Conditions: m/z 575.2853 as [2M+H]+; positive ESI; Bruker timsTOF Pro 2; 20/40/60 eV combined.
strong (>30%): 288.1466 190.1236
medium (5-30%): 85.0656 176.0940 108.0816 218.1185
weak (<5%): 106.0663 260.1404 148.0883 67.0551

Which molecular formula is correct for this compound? C14H17N5O2
Main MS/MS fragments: 288.1466 C14H18N5O2+, 190.1236 C12H16NO+, 176.0940 C8H10N5+, 108.0816 C7H10N+, 85.0656 C5H9O+
Structure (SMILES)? CC1CCC(C(=O)Nc2cccc(Cc3nn[nH]n3)c2)O1
